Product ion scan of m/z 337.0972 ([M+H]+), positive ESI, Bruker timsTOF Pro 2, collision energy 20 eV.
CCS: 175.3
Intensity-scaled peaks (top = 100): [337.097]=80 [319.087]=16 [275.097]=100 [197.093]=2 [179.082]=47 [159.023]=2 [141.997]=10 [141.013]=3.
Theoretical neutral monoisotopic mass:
336.0892
Interpreted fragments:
319.087 C14H15N4O3S+; 275.097 C13H15N4OS+; 179.082 C9H11N2O2+; 141.997 C5H4NO2S+; 141.013 C5H5N2OS+
Which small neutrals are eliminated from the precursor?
H2O (water) to 319.087
Which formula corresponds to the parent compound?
C14H16N4O4S
Total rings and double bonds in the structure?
9
Which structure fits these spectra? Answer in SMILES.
CCc1n[nH]c(=O)c(C(=O)NCc2nc(C(=O)O)cs2)c1CC
